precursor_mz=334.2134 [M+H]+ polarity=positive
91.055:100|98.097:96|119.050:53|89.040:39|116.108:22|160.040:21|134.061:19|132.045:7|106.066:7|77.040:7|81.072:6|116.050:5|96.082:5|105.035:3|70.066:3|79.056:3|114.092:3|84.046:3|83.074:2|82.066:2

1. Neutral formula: C18H27N3O3
2. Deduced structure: CC(C)NC(=O)c1cccc(CNC(=O)N2CC(C)OC(C)C2)c1
3. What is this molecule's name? 2,6-dimethyl-N-({3-[(propan-2-yl)carbamoyl]phenyl}methyl)morpholine-4-carboxamide
4. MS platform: Bruker timsTOF Pro 2
5. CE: 60 eV
6. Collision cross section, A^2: 186.0
